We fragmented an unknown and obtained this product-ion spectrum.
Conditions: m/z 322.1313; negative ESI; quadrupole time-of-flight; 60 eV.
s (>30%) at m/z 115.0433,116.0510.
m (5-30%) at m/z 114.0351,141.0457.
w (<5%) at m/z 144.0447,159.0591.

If [M-H]- is correct, the neutral compound is 322.1313 + 1.0073 = 323.1386 Da.
Mass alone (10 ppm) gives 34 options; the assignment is C17H17N5O2, error +1.1 ppm, RDBE 12.
Annotated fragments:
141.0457 C9H5N2-, loss of C8H11N3O2
116.0510 C8H6N-, loss of C9H10N4O2
115.0433 C8H5N-, loss of C9H11N4O2
114.0351 C8H4N-, loss of C9H12N4O2
Cleavage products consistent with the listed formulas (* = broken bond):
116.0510 *c1ccc2cc[nH]c2c1
115.0433 *c1ccc2cc[nH]c2c1
114.0351 *c1ccc2cc[nH]c2c1
What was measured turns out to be Cn1cc(N2CCC(NC(=O)c3ccc4cc[nH]c4c3)C2=O)cn1, i.e. C17H17N5O2.
